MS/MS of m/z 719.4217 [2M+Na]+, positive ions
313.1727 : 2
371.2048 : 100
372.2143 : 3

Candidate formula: C18H28N4O3
Composition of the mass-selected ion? C36H56N8NaO6+
Instrument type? Bruker timsTOF Pro 2
CE: 40 eV
Collision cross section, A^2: 268.5
